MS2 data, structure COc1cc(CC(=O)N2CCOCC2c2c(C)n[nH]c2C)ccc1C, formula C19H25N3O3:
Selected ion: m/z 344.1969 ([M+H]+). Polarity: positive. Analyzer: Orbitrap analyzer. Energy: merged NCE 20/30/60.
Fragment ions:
S (> 30 %): [86.0598 [C4H8NO+]	135.0802 [C9H11O+]	206.1177 [C12H16NO2+]	344.1967 [C19H26N3O3+]]
M (5–30 %): [44.0494 [C2H6N+]	58.0649 [C3H8N+]	105.0695 [C8H9+]	139.0864 [C7H11N2O+]	248.1283 [C14H18NO3+]]
W (≤ 5 %): [97.0758 [C5H9N2+]	120.0566	182.1288 [C9H16N3O+]]
